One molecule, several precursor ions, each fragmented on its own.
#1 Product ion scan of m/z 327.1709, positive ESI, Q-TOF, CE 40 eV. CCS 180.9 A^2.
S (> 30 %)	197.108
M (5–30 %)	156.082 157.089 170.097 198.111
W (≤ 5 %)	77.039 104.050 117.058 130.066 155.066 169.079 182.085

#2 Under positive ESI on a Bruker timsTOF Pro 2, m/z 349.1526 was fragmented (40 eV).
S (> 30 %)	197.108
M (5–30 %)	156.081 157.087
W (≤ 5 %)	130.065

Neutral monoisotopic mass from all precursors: 326.1636 from 327.1709 as [M+H]+, 326.1634 from 349.1526 as [M+Na]+.
Formula	C19H22N2O3
Fragments	from the [M+Na]+ precursor, 197.108 C13H13N2+
Smiles	C1CCC(O)(C(=O)OCc2nn(-c3ccccc3)c3c2CCC3)C1
